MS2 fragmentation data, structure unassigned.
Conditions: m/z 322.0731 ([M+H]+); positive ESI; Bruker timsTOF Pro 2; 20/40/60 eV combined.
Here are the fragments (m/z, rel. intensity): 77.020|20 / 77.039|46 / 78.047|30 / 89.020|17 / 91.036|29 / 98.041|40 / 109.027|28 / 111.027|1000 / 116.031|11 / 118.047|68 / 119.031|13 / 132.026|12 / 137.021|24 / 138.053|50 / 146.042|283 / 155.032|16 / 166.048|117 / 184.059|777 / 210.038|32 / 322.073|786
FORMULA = C13H14F3NO3S
SMILES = Cc1ccc(CC(=O)N2CCC(C(=O)O)(C(F)(F)F)C2)s1
NAME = 1-[2-(5-methylthiophen-2-yl)acetyl]-3-(trifluoromethyl)pyrrolidine-3-carboxylic acid
